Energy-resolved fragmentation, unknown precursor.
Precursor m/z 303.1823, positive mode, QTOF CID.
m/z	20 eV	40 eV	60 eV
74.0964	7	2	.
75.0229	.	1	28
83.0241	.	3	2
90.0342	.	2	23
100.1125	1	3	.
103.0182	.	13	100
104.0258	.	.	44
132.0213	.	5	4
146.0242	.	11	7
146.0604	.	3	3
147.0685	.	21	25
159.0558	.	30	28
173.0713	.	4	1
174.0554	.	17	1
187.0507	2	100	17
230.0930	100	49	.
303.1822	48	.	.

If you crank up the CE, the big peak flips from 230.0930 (C12H12N3O2+) to 103.0182 (C7H3O+).
adduct	[M+H]+
fragments	230.0930 C12H12N3O2+; 187.0507 C10H7N2O2+; 159.0558 C9H7N2O+; 103.0182 C7H3O+; 90.0342 C6H4N+; 75.0229 C6H3+
formula	C16H22N4O2
smiles	CCN(CC)CCNC(=O)c1ccc(-c2nc(C)no2)cc1
